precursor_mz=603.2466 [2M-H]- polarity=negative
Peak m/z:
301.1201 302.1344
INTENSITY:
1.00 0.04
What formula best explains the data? C16H18N2O4. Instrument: Bruker timsTOF Pro 2. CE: 20 eV. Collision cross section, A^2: 233.4.
